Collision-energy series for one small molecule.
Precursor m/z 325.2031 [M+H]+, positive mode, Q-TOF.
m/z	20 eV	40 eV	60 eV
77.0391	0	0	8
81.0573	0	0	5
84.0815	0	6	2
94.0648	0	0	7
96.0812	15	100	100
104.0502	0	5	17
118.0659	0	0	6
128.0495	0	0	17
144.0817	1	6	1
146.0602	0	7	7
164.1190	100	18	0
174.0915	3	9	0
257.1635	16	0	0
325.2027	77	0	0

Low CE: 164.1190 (C9H14N3+) most intense. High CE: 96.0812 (C6H10N+) most intense.
1. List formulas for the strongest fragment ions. 257.1635 C16H21N2O+, 164.1190 C9H14N3+, 128.0495 C9H6N+, 104.0502 C7H6N+, 96.0812 C6H10N+
2. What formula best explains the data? C19H24N4O
3. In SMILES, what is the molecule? O=C(CCN1CCCC1Cn1cccn1)N1CCc2ccccc21
